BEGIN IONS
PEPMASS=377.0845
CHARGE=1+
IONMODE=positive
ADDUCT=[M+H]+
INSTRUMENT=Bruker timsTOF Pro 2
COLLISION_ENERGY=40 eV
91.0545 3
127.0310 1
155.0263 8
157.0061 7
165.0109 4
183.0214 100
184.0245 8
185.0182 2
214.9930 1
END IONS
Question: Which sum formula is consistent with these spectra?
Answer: C17H17ClN4O2S
Question: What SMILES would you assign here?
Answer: O1CCOc2c(Cl)cc(CSc3nc4nc(C)c(C)c(C)n4n3)cc21
